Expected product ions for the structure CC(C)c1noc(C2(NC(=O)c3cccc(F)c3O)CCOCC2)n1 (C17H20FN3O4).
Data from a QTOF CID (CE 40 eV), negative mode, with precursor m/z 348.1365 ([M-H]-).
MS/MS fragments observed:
111.026, 5 C6H4FO-; 137.040, 2; 163.057, 6; 191.038, 6; 206.062, 100 C11H9FNO2-; 236.073, 6 C12H11FNO3-
348.138, 4 C17H19FN3O4-
Ion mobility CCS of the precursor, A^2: 185.1
